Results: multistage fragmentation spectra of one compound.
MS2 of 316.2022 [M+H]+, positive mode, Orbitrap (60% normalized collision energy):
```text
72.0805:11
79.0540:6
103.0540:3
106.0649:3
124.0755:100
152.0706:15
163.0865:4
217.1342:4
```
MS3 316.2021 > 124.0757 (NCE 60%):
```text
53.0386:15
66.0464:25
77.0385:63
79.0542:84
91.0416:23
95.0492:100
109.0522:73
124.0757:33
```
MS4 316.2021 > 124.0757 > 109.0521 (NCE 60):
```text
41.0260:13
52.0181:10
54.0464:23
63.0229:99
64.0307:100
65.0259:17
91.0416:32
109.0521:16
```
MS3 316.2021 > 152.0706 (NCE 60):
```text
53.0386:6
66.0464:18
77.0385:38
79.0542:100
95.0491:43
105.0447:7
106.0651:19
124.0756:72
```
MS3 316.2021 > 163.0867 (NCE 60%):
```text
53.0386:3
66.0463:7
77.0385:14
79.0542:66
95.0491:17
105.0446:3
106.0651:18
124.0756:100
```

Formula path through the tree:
C18H26N3O2+ -(C11H16N2O)-> C7H10NO+ -(CH3)-> C6H7NO+
C18H26N3O2+ -(C10H16N2)-> C8H10NO2+
C18H26N3O2+ -(C9H15NO)-> C9H11N2O+
Empirical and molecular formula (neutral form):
C18H25N3O2
Inferred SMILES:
c1c(CC)ccnc1C(=O)N1CCC(C(=O)N2CCCC2)CC1
